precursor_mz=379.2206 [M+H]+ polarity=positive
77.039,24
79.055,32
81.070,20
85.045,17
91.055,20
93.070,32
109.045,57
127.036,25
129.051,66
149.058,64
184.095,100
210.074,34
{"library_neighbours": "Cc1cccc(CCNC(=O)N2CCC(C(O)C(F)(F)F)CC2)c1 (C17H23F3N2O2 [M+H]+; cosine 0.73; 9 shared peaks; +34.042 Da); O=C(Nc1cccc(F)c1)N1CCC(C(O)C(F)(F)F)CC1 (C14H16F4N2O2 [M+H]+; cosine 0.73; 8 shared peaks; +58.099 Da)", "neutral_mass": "378.2130", "candidate_formulas": "C18H29F3N2O3 (+0.8 ppm), C15H30F4N2O4 (-2.2 ppm), C20H36ClFOS (-6.9 ppm), C27H26N2 (+9.8 ppm); 47 CHNOPSFCl formulas within 10 ppm", "formula": "C18H29F3N2O3", "fragments": "210.074 C8H11F3NO2+, 184.095 C7H13F3NO+, 149.058 C7H8F3+, 129.051 C7H7F2+, 79.055 C6H7+", "rdbe": "4", "smiles": "O=C(NC1CCOC2(CCCCC2)C1)N1CCCC(C(O)C(F)(F)F)C1", "name": "N-{1-oxaspiro[5.5]undecan-4-yl}-3-(2,2,2-trifluoro-1-hydroxyethyl)piperidine-1-carboxamide", "instrument": "Bruker timsTOF Pro 2", "collision_energy": "60 eV", "ccs": "185.8"}
